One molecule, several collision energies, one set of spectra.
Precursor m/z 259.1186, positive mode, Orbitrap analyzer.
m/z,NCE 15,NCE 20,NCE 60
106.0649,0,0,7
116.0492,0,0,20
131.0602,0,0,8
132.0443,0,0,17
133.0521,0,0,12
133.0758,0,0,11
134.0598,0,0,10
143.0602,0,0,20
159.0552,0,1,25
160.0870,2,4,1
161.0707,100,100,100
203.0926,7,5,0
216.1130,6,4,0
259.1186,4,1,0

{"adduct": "[M+H]+", "fragments": "161.0707 C9H9N2O+, 159.0552 C9H7N2O+, 143.0602 C9H7N2+, 133.0758 C8H9N2+, 133.0521 C8H7NO+, 132.0443 C8H6NO+, 116.0492 C8H6N+", "formula": "C13H14N4O2", "smiles": "CCc1nc(CNc2cccc3c2C(=O)NC3)no1"}
